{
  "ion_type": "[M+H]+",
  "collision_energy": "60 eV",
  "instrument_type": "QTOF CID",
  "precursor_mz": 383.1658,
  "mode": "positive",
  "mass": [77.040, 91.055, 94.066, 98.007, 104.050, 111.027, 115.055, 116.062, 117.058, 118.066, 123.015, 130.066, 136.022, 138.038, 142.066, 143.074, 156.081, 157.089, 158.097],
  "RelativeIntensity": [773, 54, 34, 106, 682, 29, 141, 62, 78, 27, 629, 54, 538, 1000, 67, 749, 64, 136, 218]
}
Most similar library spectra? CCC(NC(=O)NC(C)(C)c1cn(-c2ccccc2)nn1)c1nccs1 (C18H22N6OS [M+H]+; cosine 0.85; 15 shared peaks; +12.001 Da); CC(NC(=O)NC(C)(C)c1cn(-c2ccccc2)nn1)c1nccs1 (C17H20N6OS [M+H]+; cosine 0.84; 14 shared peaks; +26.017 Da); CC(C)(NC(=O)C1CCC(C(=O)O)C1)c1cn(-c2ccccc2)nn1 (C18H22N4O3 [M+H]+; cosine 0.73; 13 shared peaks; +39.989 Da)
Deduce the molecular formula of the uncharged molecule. C19H22N6OS
Top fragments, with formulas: 138.038 C7H8NS+, 123.015 C6H5NS+, 77.040 C6H5+
Structurally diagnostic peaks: 77.040 = phenyl
Molecule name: 3-[cyclopropyl(1,3-thiazol-2-yl)methyl]-1-[2-(1-phenyl-1H-1,2,3-triazol-4-yl)propan-2-yl]urea
Translate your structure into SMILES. CC(C)(NC(=O)NC(c1nccs1)C1CC1)c1cn(-c2ccccc2)nn1
